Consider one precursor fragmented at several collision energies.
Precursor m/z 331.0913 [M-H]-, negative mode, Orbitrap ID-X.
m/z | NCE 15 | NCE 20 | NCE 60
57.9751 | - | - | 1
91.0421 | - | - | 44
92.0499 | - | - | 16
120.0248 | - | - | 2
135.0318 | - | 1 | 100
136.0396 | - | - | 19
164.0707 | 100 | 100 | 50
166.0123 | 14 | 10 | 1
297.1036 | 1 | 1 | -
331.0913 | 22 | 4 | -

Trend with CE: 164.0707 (C9H10NO2-) dominant early, 135.0318 (C7H5NO2-) dominant late.
{"fragments": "166.0123 C8H5FNS-, 164.0707 C9H10NO2-, 136.0396 C7H6NO2-, 135.0318 C7H5NO2-, 92.0499 C6H6N-, 91.0421 C6H5N-", "formula": "C17H17FN2O2S", "name": "ethyl 4-({[(4-fluorobenzyl)amino]carbothioyl}amino)benzoate", "smiles": "CCOC(=O)c1ccc(NC(=S)NCc2ccc(F)cc2)cc1"}
